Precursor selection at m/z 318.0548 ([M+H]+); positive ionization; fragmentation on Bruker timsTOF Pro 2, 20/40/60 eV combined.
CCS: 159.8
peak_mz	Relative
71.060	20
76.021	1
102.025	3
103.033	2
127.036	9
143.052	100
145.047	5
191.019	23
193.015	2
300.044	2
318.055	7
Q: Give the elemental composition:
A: C12H13F2N3OS2
Q: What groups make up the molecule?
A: benzene ring, aryl fluoride
Q: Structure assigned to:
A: 3-{[(2,6-difluorophenyl)methanesulfinyl]methyl}-N,N-dimethyl-1,2,4-thiadiazol-5-amine
Q: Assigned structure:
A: CN(C)c1nc(CS(=O)Cc2c(F)cccc2F)ns1
